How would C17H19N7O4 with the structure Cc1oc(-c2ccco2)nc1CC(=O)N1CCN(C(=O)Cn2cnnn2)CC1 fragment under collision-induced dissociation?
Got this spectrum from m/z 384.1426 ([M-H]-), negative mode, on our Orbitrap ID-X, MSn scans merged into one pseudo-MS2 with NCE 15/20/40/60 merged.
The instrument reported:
41.0031 6 C2HO-
41.9983 6 CNO-
49.0082 10 C4H-
67.0188 51 C4H3O-
97.0406 3
109.0295 12 C6H5O2-
118.0295 3 C7H4NO-
137.0357 3 C6H5N2O2-
140.0828 7
153.1033 3 C8H13N2O-
160.0400 3 C9H6NO2-
162.0559 100 C9H8NO2-
167.0935 3 C7H11N4O-
206.0934 3 C10H12N3O2-
274.1196 50 C14H16N3O3-
329.1258 9
384.1430 13 C17H18N7O4-
